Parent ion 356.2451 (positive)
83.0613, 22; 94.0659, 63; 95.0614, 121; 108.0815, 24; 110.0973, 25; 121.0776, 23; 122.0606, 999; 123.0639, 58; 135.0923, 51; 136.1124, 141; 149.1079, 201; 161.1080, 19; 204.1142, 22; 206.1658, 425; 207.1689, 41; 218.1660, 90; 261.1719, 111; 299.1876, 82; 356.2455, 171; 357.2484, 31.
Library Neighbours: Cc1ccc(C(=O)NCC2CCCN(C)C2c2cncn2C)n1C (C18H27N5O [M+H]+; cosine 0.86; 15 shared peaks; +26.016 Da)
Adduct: [M+H]+
Formula: C20H29N5O
Precursor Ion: C20H30N5O+
Smiles: Cc1ccc(C(=O)NCC2CCCN(C3CC3)C2c2ccnn2C)n1C
Instrument: Bruker timsTOF Pro 2
Collision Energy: stepped 20/40/60 eV
Ccs: 190.1
